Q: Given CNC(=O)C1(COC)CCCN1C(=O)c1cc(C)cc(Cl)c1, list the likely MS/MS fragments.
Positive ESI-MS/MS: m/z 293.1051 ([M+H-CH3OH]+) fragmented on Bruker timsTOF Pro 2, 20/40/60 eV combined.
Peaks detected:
[89.039, 18] [C7H5+] | [90.046, 6] [C7H6+] | [99.000, 8] | [125.016, 83] [C7H6Cl+] | [153.011, 100] [C8H6ClO+] | [250.065, 8] [C13H13ClNO2+] | [252.078, 4] [C13H15ClNO2+] | [266.094, 15] [C14H17ClNO2+] | [293.105, 63] [C15H18ClN2O2+]
CCS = 168.0
